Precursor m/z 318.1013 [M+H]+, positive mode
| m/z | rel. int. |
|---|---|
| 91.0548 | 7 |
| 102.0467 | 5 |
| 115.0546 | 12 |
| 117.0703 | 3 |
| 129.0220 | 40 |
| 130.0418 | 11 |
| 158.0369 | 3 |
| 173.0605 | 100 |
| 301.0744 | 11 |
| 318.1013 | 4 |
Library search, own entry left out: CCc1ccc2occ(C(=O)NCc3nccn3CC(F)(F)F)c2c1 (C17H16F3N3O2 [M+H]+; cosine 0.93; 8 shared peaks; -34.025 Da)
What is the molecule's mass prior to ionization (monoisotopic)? 317.0931
Elemental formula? C16H16ClN3O2
Key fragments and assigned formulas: 173.0605 C11H9O2+; 129.0220 C5H6ClN2+; 115.0546 C9H7+
List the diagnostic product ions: 91.0548 = benzyl/tropylium
Inferred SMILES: CCc1ccc2occ(C(=O)NCc3nn(C)cc3Cl)c2c1
MS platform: Bruker timsTOF Pro 2
CE: 20/40/60 eV combined
Collision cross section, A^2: 175.9
